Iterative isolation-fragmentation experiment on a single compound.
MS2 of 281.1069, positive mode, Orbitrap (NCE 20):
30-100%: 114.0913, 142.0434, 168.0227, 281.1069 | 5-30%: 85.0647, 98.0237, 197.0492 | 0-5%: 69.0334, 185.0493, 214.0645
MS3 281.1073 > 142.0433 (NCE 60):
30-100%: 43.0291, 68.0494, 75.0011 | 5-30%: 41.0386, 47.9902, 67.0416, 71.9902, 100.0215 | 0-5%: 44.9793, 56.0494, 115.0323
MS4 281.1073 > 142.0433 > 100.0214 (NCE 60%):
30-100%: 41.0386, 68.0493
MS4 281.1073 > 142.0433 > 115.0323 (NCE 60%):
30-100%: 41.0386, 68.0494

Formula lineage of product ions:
C12H17N4O2S+ -(C7H9NO2)-> C5H8N3S+ -(CH2N2)-> C4H6NS+
C12H17N4O2S+ -(C7H9NO2)-> C5H8N3S+ -(CHN)-> C4H7N2S+
adduct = [M+H]+
formula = C12H16N4O2S
smiles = C1CC1c1nsc(NC(=O)N2CCC3(O)CC3C2)n1
